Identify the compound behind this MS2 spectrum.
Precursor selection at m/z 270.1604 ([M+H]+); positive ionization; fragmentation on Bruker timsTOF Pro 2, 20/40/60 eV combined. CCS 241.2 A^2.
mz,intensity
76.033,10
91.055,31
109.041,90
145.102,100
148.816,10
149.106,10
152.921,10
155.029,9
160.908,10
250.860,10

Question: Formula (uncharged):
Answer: C16H19N3O
Question: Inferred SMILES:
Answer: Cc1[nH]ncc1C(=O)NCC1CCCc2ccccc21
Question: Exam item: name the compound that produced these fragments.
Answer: 5-methyl-N-[(1,2,3,4-tetrahydronaphthalen-1-yl)methyl]-1H-pyrazole-4-carboxamide
